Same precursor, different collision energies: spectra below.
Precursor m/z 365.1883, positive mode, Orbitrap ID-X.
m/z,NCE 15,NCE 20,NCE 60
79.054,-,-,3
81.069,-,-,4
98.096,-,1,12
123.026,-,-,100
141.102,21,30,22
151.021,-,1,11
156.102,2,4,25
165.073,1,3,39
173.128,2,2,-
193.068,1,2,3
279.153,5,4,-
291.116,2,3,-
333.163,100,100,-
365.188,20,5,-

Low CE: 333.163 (C18H25N2O2S+) most intense. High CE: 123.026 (C7H7S+) most intense.
In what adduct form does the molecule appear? [M+H]+. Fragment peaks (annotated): 333.163 C18H25N2O2S+; 165.073 C10H13S+; 156.102 C8H14NO2+; 151.021 C8H7OS+; 141.102 C7H13N2O+; 123.026 C7H7S+; 98.096 C6H12N+. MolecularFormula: C19H28N2O3S. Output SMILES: COC(=O)N1CCC(CNC(=O)Cc2ccc(SC(C)C)cc2)CC1.
